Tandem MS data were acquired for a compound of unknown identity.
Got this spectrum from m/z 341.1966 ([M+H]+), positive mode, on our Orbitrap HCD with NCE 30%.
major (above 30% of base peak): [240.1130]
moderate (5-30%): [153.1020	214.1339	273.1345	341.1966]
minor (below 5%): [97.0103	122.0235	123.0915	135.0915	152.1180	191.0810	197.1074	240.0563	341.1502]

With [M+H]+ as the ion type, we get M = 341.1966 - 1.0073 = 340.1893.
19 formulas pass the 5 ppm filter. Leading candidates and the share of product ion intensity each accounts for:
C9H22F2N10O2 -0.6 ppm, 97%
C19H24N4O2 -1.8 ppm, 99%
C10H26FN8O2P -2.1 ppm, 95%
C12H21FN10O +2.8 ppm, 82%
Top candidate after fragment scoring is C19H24N4O2 at -1.8 ppm with RDBE 10.
Fragment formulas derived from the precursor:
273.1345 C14H17N4O2+, loss of C5H8
240.1130 C14H14N3O+, loss of C5H11NO
214.1339 C13H16N3+, loss of C6H9NO2
197.1074 C13H13N2+, loss of C6H12N2O2
153.1020 C8H13N2O+, loss of C11H12N2O
Assigned: 4-(1,8-naphthyridin-2-yl)-N-[(oxolan-2-yl)methyl]piperidine-1-carboxamide / C19H24N4O2 / O=C(NCC1CCCO1)N1CCC(c2ccc3cccnc3n2)CC1
